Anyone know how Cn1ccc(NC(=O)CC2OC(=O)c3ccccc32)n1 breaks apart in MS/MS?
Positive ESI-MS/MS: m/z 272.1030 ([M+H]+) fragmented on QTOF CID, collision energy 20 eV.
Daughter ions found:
98.0714|100[C4H8N3+] 124.0507|53[C5H6N3O+] 131.0496|15[C9H7O+] 133.0287|25[C8H5O2+] 157.0289|23[C10H5O2+] 212.0823|46[C12H10N3O+]
230.0928|11[C12H12N3O2+] 254.0932|39[C14H12N3O2+] 272.1034|57[C14H14N3O3+]
CCS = 161.0
